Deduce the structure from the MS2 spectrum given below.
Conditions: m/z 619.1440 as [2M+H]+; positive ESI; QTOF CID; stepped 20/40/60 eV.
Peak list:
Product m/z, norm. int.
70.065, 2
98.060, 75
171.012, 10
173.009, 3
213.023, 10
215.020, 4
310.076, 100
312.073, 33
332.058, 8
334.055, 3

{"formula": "C14H13ClFN3O2", "smiles": "O=C1CCCC(Cc2nc(-c3cccc(Cl)c3F)no2)N1"}
